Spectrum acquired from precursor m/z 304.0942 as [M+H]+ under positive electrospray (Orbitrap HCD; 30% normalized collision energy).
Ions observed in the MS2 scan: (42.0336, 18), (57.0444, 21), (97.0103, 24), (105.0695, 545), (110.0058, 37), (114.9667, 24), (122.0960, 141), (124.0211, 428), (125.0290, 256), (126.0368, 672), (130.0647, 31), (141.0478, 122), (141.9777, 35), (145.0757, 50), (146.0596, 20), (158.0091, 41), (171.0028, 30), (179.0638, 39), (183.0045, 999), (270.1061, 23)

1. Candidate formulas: C13H18ClNO5 (-1.4 ppm), C9H16F3N3O3S (+1.6 ppm), C15H17N3S2 (+1.8 ppm), C9H19FNO7P (-4.6 ppm); 24 CHNOPSFCl formulas within 5 ppm
2. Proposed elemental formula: C15H17N3S2
3. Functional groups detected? benzene ring, thiophene
4. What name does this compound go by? 1-(2-thienyl)ethanone N-(2-phenylethyl)thiosemicarbazone
5. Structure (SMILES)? CC(=NNC(=S)NCCc1ccccc1)c1cccs1
